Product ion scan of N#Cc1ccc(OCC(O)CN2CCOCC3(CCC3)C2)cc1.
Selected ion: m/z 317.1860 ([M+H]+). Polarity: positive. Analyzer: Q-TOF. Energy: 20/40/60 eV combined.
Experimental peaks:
317.187   100
219.113   19
102.034   12
81.070   9
132.045   6
79.054   6
130.066   5
104.050   5
110.096   5
77.039   4
100.076   4
158.061   3
124.113   3
237.124   3
103.054   3
82.067   2
88.076   2
